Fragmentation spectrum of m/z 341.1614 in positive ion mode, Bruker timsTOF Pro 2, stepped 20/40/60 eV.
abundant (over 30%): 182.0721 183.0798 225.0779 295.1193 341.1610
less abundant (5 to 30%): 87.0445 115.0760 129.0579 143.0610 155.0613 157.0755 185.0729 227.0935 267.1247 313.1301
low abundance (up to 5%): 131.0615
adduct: [M+H]+
candidate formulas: C18H20N4O3 (+1.7 ppm), C10H21F5N4O3 (+2.2 ppm), C18H20F4N2 (-6.3 ppm), C13H26F2N4S2 (-7.6 ppm), C18H25FO3S (+9.6 ppm); 49 CHNOPSFCl formulas within 10 ppm
formula: C18H20N4O3
fragments: 295.1193 C16H15N4O2+, 225.0779 C12H9N4O+, 155.0613 C10H7N2+
smiles: CCOC1(c2nnc(-c3cnn(-c4ccccc4C)c3)o2)CCOC1
